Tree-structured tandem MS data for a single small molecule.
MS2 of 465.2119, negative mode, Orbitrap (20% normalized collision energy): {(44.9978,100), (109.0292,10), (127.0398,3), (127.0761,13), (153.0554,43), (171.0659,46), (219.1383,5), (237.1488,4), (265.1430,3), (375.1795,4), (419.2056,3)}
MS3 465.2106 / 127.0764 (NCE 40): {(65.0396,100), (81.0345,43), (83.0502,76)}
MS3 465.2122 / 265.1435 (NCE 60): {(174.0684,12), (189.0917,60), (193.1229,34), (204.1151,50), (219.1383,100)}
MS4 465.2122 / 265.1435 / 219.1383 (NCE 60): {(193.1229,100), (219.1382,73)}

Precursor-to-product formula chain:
C24H33O9-, minus C17H22O7 gives C7H11O2-
C24H33O9-, minus C9H12O5 gives C15H21O4-, minus CH2O2 gives C14H19O2-
Which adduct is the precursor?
[M+HCOO]-
Formula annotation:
C23H32O7
Predicted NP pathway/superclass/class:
Terpenoids; Sesquiterpenoids
What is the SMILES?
CC(O)C(O)C=CC=CC(=O)OC1C=C2COC(=O)C2(O)C2(C)CCCC(C)(C)C12
State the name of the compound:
threo-6'-Hydroxyustusolate C
